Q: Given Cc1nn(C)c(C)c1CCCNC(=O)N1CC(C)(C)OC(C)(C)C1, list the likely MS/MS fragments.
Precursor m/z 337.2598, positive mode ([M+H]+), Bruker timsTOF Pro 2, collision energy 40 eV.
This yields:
strong (>30%): 126.128 194.129
medium (5-30%): 109.101 123.092 124.113 151.123 152.108
weak (<5%): 82.065
CCS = 184.8
